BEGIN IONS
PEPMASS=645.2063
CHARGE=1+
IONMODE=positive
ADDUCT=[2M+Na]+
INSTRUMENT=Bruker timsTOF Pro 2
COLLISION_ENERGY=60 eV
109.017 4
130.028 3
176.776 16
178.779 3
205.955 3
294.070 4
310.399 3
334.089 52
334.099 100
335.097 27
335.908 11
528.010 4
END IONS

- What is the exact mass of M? 311.1081
- Best-fit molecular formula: C14H15F2N3O3
- Name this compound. 5,5-difluoro-1-{4-methoxypyrazolo[1,5-a]pyridine-3-carbonyl}piperidin-3-ol
- 2D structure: COc1cccn2ncc(C(=O)N3CC(O)CC(F)(F)C3)c12
